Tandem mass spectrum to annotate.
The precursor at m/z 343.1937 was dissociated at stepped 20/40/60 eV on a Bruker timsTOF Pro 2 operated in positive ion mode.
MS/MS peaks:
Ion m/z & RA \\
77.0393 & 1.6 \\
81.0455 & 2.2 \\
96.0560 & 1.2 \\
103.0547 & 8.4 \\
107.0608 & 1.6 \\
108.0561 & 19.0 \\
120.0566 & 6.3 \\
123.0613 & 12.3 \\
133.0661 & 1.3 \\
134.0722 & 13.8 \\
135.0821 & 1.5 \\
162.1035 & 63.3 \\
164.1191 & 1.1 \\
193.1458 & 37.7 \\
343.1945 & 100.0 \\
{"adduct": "[M+H]+", "formula": "C19H23FN4O", "smiles": "CC(C(=O)N(C)C1CCCN(c2cccnn2)C1)c1cccc(F)c1", "name": "2-(3-fluorophenyl)-N-methyl-N-[1-(pyridazin-3-yl)piperidin-3-yl]propanamide"}
